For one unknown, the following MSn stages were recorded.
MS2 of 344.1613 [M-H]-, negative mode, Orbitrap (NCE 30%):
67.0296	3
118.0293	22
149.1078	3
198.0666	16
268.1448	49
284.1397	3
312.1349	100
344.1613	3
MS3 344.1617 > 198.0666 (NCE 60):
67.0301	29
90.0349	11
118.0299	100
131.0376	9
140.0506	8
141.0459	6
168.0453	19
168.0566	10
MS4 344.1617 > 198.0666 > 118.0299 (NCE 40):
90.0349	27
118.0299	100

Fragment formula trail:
C18H22N3O4- -(C7H14O3)-> C11H8N3O- -(C4H4N2)-> C7H4NO-
Question: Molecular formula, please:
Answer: C18H23N3O4
Question: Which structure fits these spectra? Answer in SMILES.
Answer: CCC(CC)n1nccc1C(=O)NC(C(=O)OC)c1cccc(O)c1
